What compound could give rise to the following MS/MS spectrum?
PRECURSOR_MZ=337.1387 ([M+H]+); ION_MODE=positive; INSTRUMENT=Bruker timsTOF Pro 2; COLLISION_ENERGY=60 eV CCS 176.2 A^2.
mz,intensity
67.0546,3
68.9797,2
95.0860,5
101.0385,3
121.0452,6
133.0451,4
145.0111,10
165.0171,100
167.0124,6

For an [M+H]+ ion, the uncharged species has mass 337.1387 - 1.0073 = 336.1314 Da.
Taking C17H21FN2O2S from the 65 candidates at 10 ppm (+1.9 ppm error, RDBE 8).
How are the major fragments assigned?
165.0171 C9H6FS+, loss of C8H16N2O2
145.0111 C9H5S+, loss of C8H17FN2O2
95.0860 C7H11+, loss of C10H11FN2O2S
67.0546 C5H7+, loss of C12H15FN2O2S
Substructures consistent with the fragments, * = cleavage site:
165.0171 *Cc1cc2cc(F)ccc2s1
145.0111 *Cc1cc2cc(*)ccc2s1
The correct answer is 3-[(5-fluoro-1-benzothiophen-2-yl)methyl]-1-[1-(oxan-4-yl)ethyl]urea, C17H21FN2O2S, SMILES CC(NC(=O)NCc1cc2cc(F)ccc2s1)C1CCOCC1.
Remember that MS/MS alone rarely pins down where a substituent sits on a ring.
